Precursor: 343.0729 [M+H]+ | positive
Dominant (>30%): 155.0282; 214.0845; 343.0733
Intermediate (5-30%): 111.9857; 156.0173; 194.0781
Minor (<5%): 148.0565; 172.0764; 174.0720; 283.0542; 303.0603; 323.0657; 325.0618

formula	C15H13F3N2O2S
smiles	O=C(c1cscn1)N1CCOC(c2ccccc2C(F)(F)F)C1
instrument	Bruker timsTOF Pro 2
collision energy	20 eV
ccs	167.5
